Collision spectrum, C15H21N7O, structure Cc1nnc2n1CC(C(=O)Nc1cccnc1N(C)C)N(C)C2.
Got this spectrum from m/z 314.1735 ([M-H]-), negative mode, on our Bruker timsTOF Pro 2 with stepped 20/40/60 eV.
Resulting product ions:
Intense [> 30 %]:
314.175 [C15H20N7O-]
Moderate [5–30 %]:
95.049, 107.037 [C4H3N4-], 123.067 [C5H7N4-], 137.083 [C6H9N4-], 151.098 [C7H11N4-], 165.078 [C7H9N4O-]
Faint [≤ 5 %]:
125.082 [C5H9N4-], 136.087 [C7H10N3-], 219.125 [C11H15N4O-]
